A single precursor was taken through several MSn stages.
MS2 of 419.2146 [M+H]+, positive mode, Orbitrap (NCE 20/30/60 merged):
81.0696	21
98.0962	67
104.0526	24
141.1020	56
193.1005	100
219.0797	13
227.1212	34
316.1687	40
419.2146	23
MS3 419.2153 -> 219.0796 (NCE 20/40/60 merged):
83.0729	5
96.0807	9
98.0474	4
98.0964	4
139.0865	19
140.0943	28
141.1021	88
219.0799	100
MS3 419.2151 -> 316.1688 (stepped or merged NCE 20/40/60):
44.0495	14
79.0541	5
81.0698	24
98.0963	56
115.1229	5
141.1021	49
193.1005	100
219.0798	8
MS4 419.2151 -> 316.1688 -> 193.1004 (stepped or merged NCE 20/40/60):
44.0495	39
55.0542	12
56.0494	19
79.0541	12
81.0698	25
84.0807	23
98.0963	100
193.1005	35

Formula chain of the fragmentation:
C18H35N4O3S2+ -(C10H20N2S)-> C8H15N2O3S+
C18H35N4O3S2+ -(C4H9NS)-> C14H26N3O3S+ -(C7H9NO)-> C7H17N2O2S+
FORMULA: C18H34N4O3S2
SMILES: CS(=O)(=O)NCC1CCCCN1C(=O)NCC1(N2CCSCC2)CCCC1
